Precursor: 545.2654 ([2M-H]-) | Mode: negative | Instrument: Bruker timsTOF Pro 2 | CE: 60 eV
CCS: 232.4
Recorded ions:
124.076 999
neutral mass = 273.1365
precursor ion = C32H37N2O6-
fragments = 124.076 C7H10NO-
formula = C16H19NO3
rdbe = 8
groups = carboxylic acid, amide, benzene ring
smiles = O=C(O)Cc1ccc(CNC(=O)C2CC=CCC2)cc1
